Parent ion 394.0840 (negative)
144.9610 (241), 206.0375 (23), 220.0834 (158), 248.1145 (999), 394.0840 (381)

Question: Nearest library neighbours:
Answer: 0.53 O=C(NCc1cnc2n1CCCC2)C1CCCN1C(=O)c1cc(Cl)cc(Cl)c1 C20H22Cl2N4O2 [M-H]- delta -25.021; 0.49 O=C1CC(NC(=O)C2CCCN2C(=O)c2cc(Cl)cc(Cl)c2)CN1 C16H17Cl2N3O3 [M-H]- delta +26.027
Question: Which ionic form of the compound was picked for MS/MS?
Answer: [M-H]-
Question: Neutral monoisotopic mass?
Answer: 395.0916
Question: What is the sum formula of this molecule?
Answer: C17H19Cl2N5O2
Question: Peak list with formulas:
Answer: 248.1145 C11H14N5O2-; 220.0834 C9H10N5O2-; 144.9610 C6H3Cl2-
Question: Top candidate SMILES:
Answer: Cc1nnc(CNC(=O)C2CCCN2C(=O)c2cc(Cl)ccc2Cl)n1C
Question: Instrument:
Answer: Orbitrap ID-X
Question: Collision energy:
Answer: 15% (normalized)
